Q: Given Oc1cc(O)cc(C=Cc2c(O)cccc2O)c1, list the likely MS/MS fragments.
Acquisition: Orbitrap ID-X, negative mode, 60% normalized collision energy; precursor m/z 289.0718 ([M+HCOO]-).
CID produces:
Abundant:
225.056 199.076 181.066 175.076 159.045 157.066 133.029 131.050
Less abundant:
228.043 201.056 197.061 183.045 175.040 173.061 147.045 121.029 107.050 93.034 44.998 41.003
